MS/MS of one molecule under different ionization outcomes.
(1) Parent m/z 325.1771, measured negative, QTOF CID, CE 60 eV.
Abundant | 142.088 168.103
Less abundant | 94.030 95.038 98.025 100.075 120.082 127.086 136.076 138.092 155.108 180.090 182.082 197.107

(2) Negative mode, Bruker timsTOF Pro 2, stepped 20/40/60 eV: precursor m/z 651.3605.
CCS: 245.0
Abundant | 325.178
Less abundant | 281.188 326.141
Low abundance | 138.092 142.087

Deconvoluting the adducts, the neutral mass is 326.1844 from 325.1771 as [M-H]-; 326.1839 from 651.3605 as [2M-H]-.
MolecularFormula: C16H26N2O5
Dominant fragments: from the [M-H]- precursor, 182.082 C9H12NO3-, 168.103 C9H14NO2-, 142.088 C7H12NO2-, 138.092 C8H12NO-, 94.030 C5H4NO-
Inferred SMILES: CC(C)C(C(=O)O)N1CCC(NC(=O)C2(C)CCOCC2)C1=O
